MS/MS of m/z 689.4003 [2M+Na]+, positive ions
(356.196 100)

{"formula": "C18H27N3O3", "instrument": "Bruker timsTOF Pro 2", "collision_energy": "stepped 20/40/60 eV", "ccs": "264.5"}
